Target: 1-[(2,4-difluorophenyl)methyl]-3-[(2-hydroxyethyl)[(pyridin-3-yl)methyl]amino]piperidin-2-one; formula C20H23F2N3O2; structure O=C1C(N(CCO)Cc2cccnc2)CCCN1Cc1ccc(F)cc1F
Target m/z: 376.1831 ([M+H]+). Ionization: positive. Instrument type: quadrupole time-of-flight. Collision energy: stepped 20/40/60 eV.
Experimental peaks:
{65.0387, 3.5}[C5H5+] {92.0498, 48.2}[C6H6N+] {94.0655, 9.2}[C6H8N+] {112.0760, 4.3}[C6H10NO+] {127.0359, 64.1}[C7H5F2+] {196.0940, 42.5}[C11H12F2N+] {205.1338, 14.4}[C12H17N2O+] {237.1198, 2.3}[C13H15F2N2+] {267.1303, 2.3}[C14H17F2N2O+] {283.1257, 10.8}[C14H17F2N2O2+] {376.1844, 100.0}[C20H24F2N3O2+]
Collision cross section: 186.8
